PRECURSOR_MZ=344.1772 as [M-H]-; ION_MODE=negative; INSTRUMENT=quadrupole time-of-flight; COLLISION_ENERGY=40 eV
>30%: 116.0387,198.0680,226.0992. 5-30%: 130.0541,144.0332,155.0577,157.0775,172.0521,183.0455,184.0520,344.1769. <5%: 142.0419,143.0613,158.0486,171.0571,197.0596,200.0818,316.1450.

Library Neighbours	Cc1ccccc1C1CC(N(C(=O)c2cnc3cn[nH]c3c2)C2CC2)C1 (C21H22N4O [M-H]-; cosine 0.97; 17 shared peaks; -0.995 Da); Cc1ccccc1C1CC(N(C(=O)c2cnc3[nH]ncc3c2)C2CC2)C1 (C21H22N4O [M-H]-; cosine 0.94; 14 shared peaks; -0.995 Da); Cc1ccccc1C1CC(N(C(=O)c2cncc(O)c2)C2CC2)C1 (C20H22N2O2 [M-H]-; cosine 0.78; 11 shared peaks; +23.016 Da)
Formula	C22H23N3O
Smiles	Cc1ccccc1C1CC(N(C(=O)c2cnc3cc[nH]c3c2)C2CC2)C1
